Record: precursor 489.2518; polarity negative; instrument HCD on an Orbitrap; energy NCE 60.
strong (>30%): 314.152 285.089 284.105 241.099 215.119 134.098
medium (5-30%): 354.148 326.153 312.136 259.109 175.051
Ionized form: [M-H]-. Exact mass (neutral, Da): 490.2580. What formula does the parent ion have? C28H33N4O4-. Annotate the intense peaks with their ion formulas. 314.152 C17H20N3O3-; 285.089 C15H13N2O4-; 284.105 C15H14N3O3-; 215.119 C13H15N2O-; 134.098 C9H12N-. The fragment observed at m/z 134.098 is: C9H12N-. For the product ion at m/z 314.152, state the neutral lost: C11H13NO. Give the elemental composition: C28H34N4O4. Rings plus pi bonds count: 14. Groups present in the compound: amide, lactam, aniline nitrogen, benzene ring, piperidine, morpholine. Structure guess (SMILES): CC(C)c1ccc(NC(=O)CN2C(=O)C3CCCCN3c3ccc(C(=O)N4CCOCC4)cc32)cc1.
